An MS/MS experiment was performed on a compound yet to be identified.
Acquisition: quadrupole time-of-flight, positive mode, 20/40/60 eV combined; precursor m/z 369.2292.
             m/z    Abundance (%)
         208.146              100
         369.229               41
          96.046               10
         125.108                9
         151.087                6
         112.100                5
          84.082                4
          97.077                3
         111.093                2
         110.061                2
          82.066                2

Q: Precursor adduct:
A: [M+H]+
Q: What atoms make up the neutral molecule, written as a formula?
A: C21H28N4O2
Q: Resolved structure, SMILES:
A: Cc1cc(CN2CCN(C(C)C(=O)N3CCc4ccccc4C3)CC2)on1
Q: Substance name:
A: 2-{4-[(3-methyl-1,2-oxazol-5-yl)methyl]piperazin-1-yl}-1-(1,2,3,4-tetrahydroisoquinolin-2-yl)propan-1-one
